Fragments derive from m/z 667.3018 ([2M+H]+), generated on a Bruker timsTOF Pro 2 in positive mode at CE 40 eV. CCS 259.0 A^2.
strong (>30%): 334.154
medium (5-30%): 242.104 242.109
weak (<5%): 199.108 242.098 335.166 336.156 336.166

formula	C20H19N3O2
fragments	334.154 C20H20N3O2+
rdbe	13
smiles	c1(NC(=O)Cc2cccc(O)c2)ccc(NCc2ccccn2)cc1
